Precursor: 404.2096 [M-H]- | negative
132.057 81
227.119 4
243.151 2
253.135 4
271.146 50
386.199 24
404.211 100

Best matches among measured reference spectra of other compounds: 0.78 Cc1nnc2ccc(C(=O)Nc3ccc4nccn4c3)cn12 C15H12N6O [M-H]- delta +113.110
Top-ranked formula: C23H27N5O2
Best-matching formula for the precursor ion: C23H26N5O2-
Major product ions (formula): 386.199 C23H24N5O-; 271.146 C16H19N2O2-; 132.057 C7H6N3-
Can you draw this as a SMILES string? Cc1ccc(C(=O)N2CC(C)CC(C)C2)cc1NC(=O)c1cnc2c(cnn2C)c1
Instrument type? Bruker timsTOF Pro 2
Energy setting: 40 eV
CCS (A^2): 208.0
